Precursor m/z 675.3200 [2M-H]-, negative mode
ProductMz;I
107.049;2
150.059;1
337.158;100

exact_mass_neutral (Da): 338.1630
Which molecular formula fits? C20H22N2O3
Structure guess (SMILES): Cc1c(O)cccc1C(=O)NCC1CC(=O)N(C)C1c1ccccc1
MS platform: Bruker timsTOF Pro 2
Which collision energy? 20/40/60 eV combined
Collision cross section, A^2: 259.4
